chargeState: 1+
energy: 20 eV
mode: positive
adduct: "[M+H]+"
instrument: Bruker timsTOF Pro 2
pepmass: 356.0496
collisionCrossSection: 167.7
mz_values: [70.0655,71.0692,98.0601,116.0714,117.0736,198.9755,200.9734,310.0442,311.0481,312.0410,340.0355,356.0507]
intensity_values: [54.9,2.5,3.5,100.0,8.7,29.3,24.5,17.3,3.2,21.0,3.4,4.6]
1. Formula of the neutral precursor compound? C15H18BrNO4
2. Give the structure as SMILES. C(=O)(O)C1(NC(=O)CCc2ccc(OC)c(Br)c2)CCC1
